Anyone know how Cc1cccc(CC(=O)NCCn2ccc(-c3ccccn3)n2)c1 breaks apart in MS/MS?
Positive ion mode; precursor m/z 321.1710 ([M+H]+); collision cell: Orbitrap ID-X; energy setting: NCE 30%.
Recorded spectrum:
picco 176.1068 int. 100 = C11H14NO+
picco 189.1132 int. 22 = C10H13N4+
picco 146.0710 int. 11 = C8H8N3+
picco 321.1706 int. 8 = C19H21N4O+
picco 105.0698 int. 4 = C8H9+
picco 172.0867 int. 3 = C10H10N3+
